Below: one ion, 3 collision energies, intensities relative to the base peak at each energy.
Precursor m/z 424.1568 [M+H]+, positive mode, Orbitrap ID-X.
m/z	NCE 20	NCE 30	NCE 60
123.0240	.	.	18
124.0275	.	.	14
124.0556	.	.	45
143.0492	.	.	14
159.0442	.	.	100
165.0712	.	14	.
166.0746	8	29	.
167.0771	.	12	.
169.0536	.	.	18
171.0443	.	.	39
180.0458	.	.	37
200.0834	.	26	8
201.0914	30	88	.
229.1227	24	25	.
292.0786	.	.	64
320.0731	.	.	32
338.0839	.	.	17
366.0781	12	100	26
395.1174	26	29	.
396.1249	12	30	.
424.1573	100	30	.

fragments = 396.1249 C22H19FNO5+; 395.1174 C22H18FNO5+; 366.0781 C20H13FNO5+; 338.0839 C19H13FNO4+; 320.0731 C19H11FNO3+; 229.1227 C15H17O2+; 201.0914 C13H13O2+; 200.0834 C13H12O2+
formula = C24H22FNO5
smiles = CCOc1c2c(c(OCC)c3ccccc13)C(=O)N(c1ccc(CC(=O)O)c(F)c1)C2
